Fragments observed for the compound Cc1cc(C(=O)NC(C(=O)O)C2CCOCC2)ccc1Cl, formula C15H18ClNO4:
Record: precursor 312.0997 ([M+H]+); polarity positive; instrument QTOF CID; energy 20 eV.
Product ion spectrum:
ms2 = [
    (97.065,36,"C6H9O+"),
    (114.092,137,"C6H12NO+"),
    (153.011,1000,"C8H6ClO+"),
    (266.095,112,"C14H17ClNO2+"),
    (294.089,21,"C15H17ClNO3+"),
    (312.099,25,"C15H19ClNO4+")
]
CCS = 170.5
